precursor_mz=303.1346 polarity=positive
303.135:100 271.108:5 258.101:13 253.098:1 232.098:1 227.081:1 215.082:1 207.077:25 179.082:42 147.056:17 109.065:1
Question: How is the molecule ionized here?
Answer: [M+H]+
Question: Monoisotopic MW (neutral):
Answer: 302.1267
Question: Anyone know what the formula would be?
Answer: C16H18N2O4
Question: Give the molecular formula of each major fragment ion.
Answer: 271.108 C15H15N2O3+, 258.101 C14H14N2O3+, 207.077 C10H11N2O3+, 179.082 C9H11N2O2+, 147.056 C8H7N2O+
Question: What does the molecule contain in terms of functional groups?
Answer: ester, methoxy, pyridine, morpholine, furan
Question: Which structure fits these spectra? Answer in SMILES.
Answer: COC(=O)c1cccnc1N1CCOC(c2ccc(C)o2)C1
Question: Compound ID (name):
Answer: methyl 2-[2-(5-methylfuran-2-yl)morpholin-4-yl]pyridine-3-carboxylate
Question: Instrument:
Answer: Bruker timsTOF Pro 2
Question: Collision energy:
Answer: 20 eV
Question: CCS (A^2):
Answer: 165.8
